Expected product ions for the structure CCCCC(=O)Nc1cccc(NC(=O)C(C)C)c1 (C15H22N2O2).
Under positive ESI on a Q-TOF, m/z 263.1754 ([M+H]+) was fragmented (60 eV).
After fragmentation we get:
1) 92.050 1000
2) 109.077 631
3) 108.069 136
4) 65.039 116
5) 82.065 48
6) 80.050 31
7) 110.060 21
